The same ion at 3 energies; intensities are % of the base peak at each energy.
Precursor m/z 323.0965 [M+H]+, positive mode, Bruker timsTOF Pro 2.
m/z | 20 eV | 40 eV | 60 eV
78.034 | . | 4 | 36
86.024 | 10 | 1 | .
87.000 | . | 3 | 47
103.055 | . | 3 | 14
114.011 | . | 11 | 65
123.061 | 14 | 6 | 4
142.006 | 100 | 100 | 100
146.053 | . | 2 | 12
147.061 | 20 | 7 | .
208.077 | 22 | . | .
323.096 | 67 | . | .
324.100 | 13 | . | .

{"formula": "C16H16ClFN2O2", "smiles": "Cn1cc(Cl)cc1C(=O)N1CC(O)CC1c1cccc(F)c1"}
